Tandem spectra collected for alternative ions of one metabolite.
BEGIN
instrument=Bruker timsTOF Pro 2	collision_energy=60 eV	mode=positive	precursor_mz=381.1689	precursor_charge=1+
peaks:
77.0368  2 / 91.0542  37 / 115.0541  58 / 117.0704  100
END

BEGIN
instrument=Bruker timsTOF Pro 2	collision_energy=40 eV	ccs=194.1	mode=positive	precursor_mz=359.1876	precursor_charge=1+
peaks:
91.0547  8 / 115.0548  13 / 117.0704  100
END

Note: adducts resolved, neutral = 358.1797 from 381.1689 as [M+Na]+; 358.1803 from 359.1876 as [M+H]+.
Which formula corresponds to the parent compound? C22H22N4O. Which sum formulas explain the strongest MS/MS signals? from the [M+H]+ precursor, 117.0704 C9H9+; 115.0548 C9H7+; 91.0547 C7H7+. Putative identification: 2-butyl-6-[(4-ethenylphenyl)methyl]-5H,6H-[1,2,4]triazolo[1,5-c]quinazolin-5-one. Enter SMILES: C=Cc1ccc(Cn2c(=O)n3nc(CCCC)nc3c3ccccc32)cc1.
